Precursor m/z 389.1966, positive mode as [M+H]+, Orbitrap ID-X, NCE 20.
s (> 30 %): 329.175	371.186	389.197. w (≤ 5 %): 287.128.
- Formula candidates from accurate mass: C22H28O6 (+1.9 ppm), C10H29ClN10O2S (+2.3 ppm), C17H29ClF4N2O (-2.9 ppm), C20H25FN4O3 (-4.5 ppm), C16H29N4O5P (+4.6 ppm); 45 CHNOPSFCl formulas within 5 ppm
- Identify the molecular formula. C22H28O6
- Annotate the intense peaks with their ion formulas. 371.186 C22H27O5+; 329.175 C20H25O4+; 287.128 C17H19O4+
- Is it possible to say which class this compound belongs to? Benzopyrans / 1-benzopyrans
- Functional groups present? carboxylic acid, ketone, phenol, benzene ring
- Top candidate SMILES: OC(=O)CC(CCC)c1c(O)c2c(c3c1OC(C)(C)C=C3)OC(C)C(C)C2=O
- Proper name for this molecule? Calolongic acid
- Name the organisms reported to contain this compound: Calophyllum recedens, Calophyllum pinetorum, Calophyllum membranaceum, Calophyllum caledonicum and others
